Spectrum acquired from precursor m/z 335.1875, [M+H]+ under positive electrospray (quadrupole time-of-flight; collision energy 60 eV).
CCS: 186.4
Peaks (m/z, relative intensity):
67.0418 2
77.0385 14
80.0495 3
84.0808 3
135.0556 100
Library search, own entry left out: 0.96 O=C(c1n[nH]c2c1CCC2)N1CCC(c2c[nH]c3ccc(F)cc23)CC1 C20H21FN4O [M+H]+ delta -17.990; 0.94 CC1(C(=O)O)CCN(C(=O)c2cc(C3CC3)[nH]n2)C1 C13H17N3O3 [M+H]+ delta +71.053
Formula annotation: C20H22N4O
Proposed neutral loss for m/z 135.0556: C13H16N2
Any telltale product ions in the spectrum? 84.0808 = tetrahydropyridinium (piperidine type), 77.0385 = phenyl
Structural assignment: O=C(c1n[nH]c2c1CCC2)N1CCC(c2c[nH]c3ccccc23)CC1
Which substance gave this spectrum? 3-(1-{1H,4H,5H,6H-cyclopenta[c]pyrazole-3-carbonyl}piperidin-4-yl)-1H-indole
